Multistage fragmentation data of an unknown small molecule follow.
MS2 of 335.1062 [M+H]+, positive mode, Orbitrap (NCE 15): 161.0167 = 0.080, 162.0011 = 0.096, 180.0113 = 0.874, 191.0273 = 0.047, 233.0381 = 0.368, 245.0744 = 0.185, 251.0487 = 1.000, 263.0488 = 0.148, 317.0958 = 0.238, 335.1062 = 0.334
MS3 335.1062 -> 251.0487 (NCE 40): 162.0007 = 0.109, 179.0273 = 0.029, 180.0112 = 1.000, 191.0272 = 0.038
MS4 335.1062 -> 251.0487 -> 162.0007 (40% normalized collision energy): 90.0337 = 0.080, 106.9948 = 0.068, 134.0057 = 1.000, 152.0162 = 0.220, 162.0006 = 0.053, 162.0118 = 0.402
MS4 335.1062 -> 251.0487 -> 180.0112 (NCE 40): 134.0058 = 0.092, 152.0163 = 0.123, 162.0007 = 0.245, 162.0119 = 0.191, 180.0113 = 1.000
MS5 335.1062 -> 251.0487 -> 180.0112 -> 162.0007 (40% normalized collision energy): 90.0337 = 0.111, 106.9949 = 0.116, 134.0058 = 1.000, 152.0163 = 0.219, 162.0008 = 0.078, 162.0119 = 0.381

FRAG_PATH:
C16H19N2O4S+ -(C5H8O)-> C11H11N2O3S+ -(C3H7NO2)-> C8H4NOS+
1. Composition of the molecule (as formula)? C16H18N2O4S
2. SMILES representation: O=C(O)CCN(C(=O)c1cccc2scnc12)C1CCOCC1
